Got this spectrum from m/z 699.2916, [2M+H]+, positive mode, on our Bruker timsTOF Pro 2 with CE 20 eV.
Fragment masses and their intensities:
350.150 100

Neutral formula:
C20H19N3O3
Major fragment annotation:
350.150 C20H20N3O3+
